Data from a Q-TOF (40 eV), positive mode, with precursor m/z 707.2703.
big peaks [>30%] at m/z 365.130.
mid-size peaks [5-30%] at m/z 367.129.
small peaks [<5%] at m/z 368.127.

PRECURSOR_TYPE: [2M+Na]+. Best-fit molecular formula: C19H22N2O2S.
